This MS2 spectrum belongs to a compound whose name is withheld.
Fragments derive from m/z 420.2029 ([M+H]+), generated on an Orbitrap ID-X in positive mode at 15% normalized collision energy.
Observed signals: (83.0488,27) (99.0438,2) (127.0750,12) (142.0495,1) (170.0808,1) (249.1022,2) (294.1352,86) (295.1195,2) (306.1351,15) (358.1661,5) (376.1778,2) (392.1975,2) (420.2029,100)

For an [M+H]+ ion, the uncharged species has mass 420.2029 - 1.0073 = 419.1956 Da.
Within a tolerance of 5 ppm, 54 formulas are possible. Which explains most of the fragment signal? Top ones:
C23H25N5O3 -0.3 ppm, 100%
C14H27FN9O3P -0.5 ppm, 100%
C15H27ClFN9O2 -1.0 ppm, 100%
C15H29N7O5S +1.3 ppm, 100%
Result: C23H25N5O3 (-0.3 ppm, RDBE 14). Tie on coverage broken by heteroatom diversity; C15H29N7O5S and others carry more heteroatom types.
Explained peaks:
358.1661 C21H20N5O+, loss of C2H6O2
306.1351 C17H16N5O+, loss of C6H10O2
294.1352 C16H16N5O+, loss of C7H10O2
127.0750 C7H11O2+, loss of C16H15N5O
83.0488 C5H7O+, loss of C18H19N5O2
What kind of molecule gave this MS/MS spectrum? Organoheterocyclic compounds > Azoles
Formula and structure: C23H25N5O3; CCc1ccc(-n2nnc(C(=O)N3CCC4(CC3)OCCO4)c2-c2cccnc2)cc1
